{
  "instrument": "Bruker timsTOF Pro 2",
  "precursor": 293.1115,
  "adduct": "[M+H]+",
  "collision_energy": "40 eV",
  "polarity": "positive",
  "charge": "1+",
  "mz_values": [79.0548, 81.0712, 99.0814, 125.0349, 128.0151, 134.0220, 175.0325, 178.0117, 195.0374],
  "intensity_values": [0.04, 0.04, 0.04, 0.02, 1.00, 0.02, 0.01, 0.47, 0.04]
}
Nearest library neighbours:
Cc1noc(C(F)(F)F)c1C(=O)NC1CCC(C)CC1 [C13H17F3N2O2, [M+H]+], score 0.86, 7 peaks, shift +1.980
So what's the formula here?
C12H15F3N2O3
Fragment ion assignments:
195.0374 C6H6F3N2O2+; 178.0117 C6H3F3NO2+; 99.0814 C6H11O+; 81.0712 C6H9+
Best-matching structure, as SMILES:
Cc1noc(C(F)(F)F)c1C(=O)NCC1(C)CCOC1
Putative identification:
3-methyl-N-[(3-methyloxolan-3-yl)methyl]-5-(trifluoromethyl)-1,2-oxazole-4-carboxamide
